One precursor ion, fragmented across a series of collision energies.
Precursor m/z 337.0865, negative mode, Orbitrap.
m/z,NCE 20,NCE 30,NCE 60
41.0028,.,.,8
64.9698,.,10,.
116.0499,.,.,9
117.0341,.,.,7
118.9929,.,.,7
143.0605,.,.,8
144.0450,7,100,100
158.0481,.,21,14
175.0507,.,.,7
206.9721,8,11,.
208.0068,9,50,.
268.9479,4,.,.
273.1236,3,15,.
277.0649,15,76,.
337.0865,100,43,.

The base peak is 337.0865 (C15H17N2O5S-) when the collision energy is low and 144.0450 (C9H6NO-) when it is high.
Q: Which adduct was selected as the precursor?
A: [M-H]-
Q: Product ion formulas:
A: 277.0649 C13H13N2O3S-, 208.0068 C9H6NO3S-, 144.0450 C9H6NO-, 64.9698 HO2S-
Q: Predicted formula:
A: C15H18N2O5S
Q: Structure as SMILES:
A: c1(-c2ccccc2)ncc(S(=O)(=O)NC(C(=O)OC)C(C)C)o1
